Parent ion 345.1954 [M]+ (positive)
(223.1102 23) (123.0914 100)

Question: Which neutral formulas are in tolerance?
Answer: C10H28FN7O3S (+0.3 ppm), C14H29F2NO6 (-1.0 ppm), C21H23N5 (+1.7 ppm), C17H28FNO5 (+2.3 ppm), C13H27N7O2S (+3.6 ppm); 14 CHNOPSFCl formulas within 5 ppm
Question: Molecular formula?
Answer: C21H23N5
Question: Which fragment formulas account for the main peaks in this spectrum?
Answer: 223.1102 C14H13N3+; 123.0914 C7H11N2+
Question: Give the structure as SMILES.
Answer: Cc1cccn2cc(-c3ccc(NC(C)c4cc(C)n(C)n4)cc3)nc12
Question: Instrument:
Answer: Orbitrap ID-X
Question: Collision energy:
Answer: NCE 60
